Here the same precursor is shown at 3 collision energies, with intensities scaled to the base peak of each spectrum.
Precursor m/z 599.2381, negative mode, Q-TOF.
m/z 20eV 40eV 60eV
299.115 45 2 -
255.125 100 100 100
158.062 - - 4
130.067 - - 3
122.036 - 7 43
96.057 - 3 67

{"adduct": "[2M-H]-", "fragments": "299.115 C15H15N4O3-; 255.125 C14H15N4O-; 122.036 C5H4N3O-; 96.057 C4H6N3-", "formula": "C15H16N4O3", "smiles": "Cc1n[nH]c(CC(=O)N2CCc3ccccc3C2C(=O)O)n1"}
